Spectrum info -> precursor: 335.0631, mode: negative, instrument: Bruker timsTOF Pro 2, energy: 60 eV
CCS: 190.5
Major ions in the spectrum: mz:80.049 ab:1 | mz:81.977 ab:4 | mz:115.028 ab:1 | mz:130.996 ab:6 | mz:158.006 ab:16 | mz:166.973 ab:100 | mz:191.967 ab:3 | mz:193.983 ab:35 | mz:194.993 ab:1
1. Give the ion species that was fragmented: [M-H]-
2. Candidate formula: C16H17ClN2O2S
3. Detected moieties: carboxylic acid, tertiary amine, benzene ring, pyrrolidine, thiazole, aryl chloride
4. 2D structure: CC1(C(=O)O)CCN(Cc2nc(-c3cccc(Cl)c3)cs2)C1
5. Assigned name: 1-{[4-(3-chlorophenyl)-1,3-thiazol-2-yl]methyl}-3-methylpyrrolidine-3-carboxylic acid
